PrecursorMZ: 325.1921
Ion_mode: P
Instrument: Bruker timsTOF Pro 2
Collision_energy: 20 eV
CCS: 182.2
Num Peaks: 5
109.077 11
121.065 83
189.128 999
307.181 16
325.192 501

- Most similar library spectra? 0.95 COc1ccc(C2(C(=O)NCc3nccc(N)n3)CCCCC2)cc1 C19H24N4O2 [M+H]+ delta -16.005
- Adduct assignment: [M+H]+
- Neutral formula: C20H24N2O2
- Enter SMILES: COc1ccc(C2(C(=O)NCc3ccccn3)CCCCC2)cc1
- Proper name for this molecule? 1-(4-methoxyphenyl)-N-[(pyridin-2-yl)methyl]cyclohexane-1-carboxamide
